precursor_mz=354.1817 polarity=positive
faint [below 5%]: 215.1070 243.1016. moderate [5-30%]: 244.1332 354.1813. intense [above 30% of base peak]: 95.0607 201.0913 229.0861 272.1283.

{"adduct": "[M+H]+", "neutral_mass": "353.1739", "candidate_formulas": "C13H23N9OS (-0.6 ppm), C20H23N3O3 (+1.4 ppm), C12H24F5N3O3 (+1.8 ppm), C14H28ClN3O5 (+7.6 ppm), C17H33Cl2NS (+9.5 ppm); 46 CHNOPSFCl formulas within 10 ppm", "formula": "C20H23N3O3", "fragments": "272.1283 C16H18NO3+, 244.1332 C15H18NO2+, 229.0861 C14H13O3+, 201.0913 C13H13O2+, 95.0607 C5H7N2+", "smiles": "CN(Cc1cnn(C)c1)C(=O)COc1ccc2oc3c(c2c1)CCCC3", "instrument": "Bruker timsTOF Pro 2", "collision_energy": "20 eV", "ccs": "175.2"}
